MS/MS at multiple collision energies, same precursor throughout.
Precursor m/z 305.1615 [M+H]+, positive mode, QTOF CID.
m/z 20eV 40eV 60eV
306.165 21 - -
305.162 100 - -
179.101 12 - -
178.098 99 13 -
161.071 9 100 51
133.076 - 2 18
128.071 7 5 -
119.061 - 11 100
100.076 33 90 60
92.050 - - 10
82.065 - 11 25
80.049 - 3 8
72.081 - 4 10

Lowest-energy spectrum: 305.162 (C15H21N4O3+) on top. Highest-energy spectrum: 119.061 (C7H7N2+) on top.
fragments	178.098 C9H12N3O+; 161.071 C9H9N2O+; 133.076 C8H9N2+; 119.061 C7H7N2+; 100.076 C5H10NO+; 82.065 C5H8N+; 72.081 C4H10N+
formula	C15H20N4O3
smiles	CC1OCCNC1C(=O)NCCn1c(=O)[nH]c2ccccc21
name	(2R,3S)-2-methyl-N-[2-(2-oxo-2,3-dihydro-1H-1,3-benzodiazol-1-yl)ethyl]morpholine-3-carboxamide
